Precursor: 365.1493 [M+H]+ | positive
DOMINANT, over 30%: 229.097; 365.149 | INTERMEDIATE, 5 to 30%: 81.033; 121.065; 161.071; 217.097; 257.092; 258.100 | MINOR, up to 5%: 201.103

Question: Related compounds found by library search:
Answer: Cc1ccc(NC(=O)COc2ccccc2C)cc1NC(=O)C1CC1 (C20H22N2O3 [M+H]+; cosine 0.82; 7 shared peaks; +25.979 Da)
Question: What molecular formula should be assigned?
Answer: C21H20N2O4
Question: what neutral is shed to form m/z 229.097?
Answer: C8H8O2
Question: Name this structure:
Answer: N-(2-methyl-4-{[(4-methylphenoxy)acetyl]amino}phenyl)-2-furamide
Question: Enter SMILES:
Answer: Cc1ccc(OCC(=O)Nc2ccc(NC(=O)c3ccco3)c(C)c2)cc1
Question: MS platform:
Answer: Orbitrap ID-X
Question: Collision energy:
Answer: NCE 20
